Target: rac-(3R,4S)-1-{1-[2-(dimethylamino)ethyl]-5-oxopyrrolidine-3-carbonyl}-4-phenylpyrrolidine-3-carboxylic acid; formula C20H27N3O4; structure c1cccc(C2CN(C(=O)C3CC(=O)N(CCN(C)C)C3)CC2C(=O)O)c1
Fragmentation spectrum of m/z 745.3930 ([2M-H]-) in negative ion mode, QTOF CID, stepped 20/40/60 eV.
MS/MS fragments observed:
tall (> 30 %) at m/z 372.1942 [C20H26N3O4-].
medium (5–30 %) at m/z 117.0714 [C9H9-]; 198.1298 [C14H16N-].
short (≤ 5 %) at m/z 98.0242 [C4H4NO2-]; 198.1260 [C9H16N3O2-].
